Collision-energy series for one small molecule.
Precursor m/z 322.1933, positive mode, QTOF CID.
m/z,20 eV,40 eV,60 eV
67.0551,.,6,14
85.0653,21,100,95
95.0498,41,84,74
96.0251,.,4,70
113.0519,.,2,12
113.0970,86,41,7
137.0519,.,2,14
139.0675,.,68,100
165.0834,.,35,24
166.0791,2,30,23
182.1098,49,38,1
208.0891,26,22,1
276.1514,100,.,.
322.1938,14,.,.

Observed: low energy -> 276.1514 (C15H19FN3O+) base peak; high energy -> 139.0675 (C7H8FN2+) base peak.
adduct: [M+H]+
fragments: 276.1514 C15H19FN3O+, 208.0891 C10H11FN3O+, 182.1098 C9H13FN3+, 166.0791 C8H9FN3+, 165.0834 C9H10FN2+, 139.0675 C7H8FN2+, 137.0519 C7H6FN2+, 113.0970 C7H13O+
formula: C17H24FN3O2
smiles: CCOC1(C(=O)N2CCN(c3cccc(F)n3)CC2)CCCC1
name: 1-(1-ethoxycyclopentanecarbonyl)-4-(6-fluoropyridin-2-yl)piperazine
